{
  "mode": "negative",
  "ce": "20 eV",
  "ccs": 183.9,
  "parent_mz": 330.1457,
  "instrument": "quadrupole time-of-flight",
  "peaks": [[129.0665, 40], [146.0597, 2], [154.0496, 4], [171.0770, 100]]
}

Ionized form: [M-H]-. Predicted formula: C17H21N3O4. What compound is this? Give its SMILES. CC(=O)N1CC(O)CC1C(=O)NCCc1nc2c(C)cccc2o1.
